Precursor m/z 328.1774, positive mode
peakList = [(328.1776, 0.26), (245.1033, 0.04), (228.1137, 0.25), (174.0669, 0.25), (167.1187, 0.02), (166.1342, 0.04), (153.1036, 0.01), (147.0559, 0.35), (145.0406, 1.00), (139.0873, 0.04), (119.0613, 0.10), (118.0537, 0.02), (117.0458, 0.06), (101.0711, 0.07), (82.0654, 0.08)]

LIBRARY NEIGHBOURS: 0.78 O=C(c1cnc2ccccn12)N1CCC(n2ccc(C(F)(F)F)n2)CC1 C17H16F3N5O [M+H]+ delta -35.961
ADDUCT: [M+H]+
FORMULA: C17H21N5O2
SMILES: O=C(c1ccc2nccn2c1)N1CCC(N2CCCNC2=O)CC1
NAME: 1-(1-{imidazo[1,2-a]pyridine-6-carbonyl}piperidin-4-yl)-1,3-diazinan-2-one
INSTRUMENT: Bruker timsTOF Pro 2
COLLISION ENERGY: 40 eV
CCS: 178.8
